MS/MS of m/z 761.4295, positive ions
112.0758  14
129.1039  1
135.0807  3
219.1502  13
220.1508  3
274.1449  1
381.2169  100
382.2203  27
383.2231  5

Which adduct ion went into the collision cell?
[2M+H]+
Neutral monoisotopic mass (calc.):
380.2100
From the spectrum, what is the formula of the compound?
C23H28N2O3
Structure, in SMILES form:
C1CC(C(=O)NCc2ccccc2)CCN1C(=O)Cc1ccc(OCC)cc1
Which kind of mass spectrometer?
Bruker timsTOF Pro 2
Collision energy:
stepped 20/40/60 eV
CCS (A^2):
290.6
